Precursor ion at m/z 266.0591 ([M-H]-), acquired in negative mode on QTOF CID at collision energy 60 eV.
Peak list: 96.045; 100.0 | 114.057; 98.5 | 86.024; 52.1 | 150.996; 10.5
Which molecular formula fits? C13H14ClNO3
What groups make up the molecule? carboxylic acid; amide; benzene ring; aryl chloride
Deduced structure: c1(CC(=O)NC2(C(=O)O)CCC2)ccccc1Cl
